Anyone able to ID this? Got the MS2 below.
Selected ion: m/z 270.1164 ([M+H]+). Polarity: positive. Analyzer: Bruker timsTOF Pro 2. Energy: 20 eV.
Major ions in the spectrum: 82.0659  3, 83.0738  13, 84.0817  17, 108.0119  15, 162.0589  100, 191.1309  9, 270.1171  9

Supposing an [M+H]+ ion, M works out to 270.1164 - 1.0073 = 269.1091 Da.
How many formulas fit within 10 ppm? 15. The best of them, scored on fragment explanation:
C11H13F2N5O +1.1 ppm, 94%
C13H17ClFN3 -1.4 ppm, 94%
C13H19NO3S +2.1 ppm, 100%
C14H12FN5 +5.4 ppm, 94%
C7H20N5O2PS +5.9 ppm, 100%
Result: C13H19NO3S (+2.1 ppm, RDBE 5). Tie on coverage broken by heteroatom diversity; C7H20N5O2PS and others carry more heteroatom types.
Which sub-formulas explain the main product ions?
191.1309 C12H17NO+, loss of CH3O2S
162.0589 C6H12NO2S+, loss of C7H8O
108.0119 C2H6NO2S+, loss of C11H14O
84.0817 C5H10N+, loss of C8H10O3S; tetrahydropyridinium (piperidine type)
83.0738 C5H9N+, loss of C8H11O3S
Each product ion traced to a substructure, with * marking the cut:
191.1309 *N1CCC(c2ccc(OC)cc2)CC1
162.0589 *C1CCN(S(C)(=O)=O)CC1
84.0817 *C1CCN(*)CC1
83.0738 *C1CCN(*)CC1
We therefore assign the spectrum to COc1ccc(C2CCN(S(C)(=O)=O)CC2)cc1, a compound of formula C13H19NO3S.
